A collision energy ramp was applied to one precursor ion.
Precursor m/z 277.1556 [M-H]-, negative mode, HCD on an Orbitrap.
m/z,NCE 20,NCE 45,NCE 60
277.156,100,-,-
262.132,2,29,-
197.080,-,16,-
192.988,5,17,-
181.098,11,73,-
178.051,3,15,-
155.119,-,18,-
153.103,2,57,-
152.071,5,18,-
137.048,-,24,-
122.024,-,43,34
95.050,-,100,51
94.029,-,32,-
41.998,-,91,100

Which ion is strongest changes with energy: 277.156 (C15H21N2O3-) at the low end, 41.998 (CNO-) at the high end.
Peak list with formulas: 262.132 C14H18N2O3-; 181.098 C9H13N2O2-; 178.051 C9H8NO3-; 155.119 C8H15N2O-; 153.103 C8H13N2O-; 152.071 C8H10NO2-; 137.048 C7H7NO2-; 122.024 C6H4NO2-. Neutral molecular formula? C15H22N2O3. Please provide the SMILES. Cc1coc(C)c1C(=O)NCC(=O)NC1CCCCC1.
